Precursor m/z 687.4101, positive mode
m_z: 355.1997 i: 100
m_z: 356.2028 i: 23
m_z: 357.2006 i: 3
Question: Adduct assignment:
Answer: [2M+Na]+
Question: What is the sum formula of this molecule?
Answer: C19H28N2O3
Question: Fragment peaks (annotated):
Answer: 355.1997 C19H28N2NaO3+
Question: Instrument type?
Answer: Bruker timsTOF Pro 2
Question: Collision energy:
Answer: stepped 20/40/60 eV
Question: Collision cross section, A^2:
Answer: 272.8
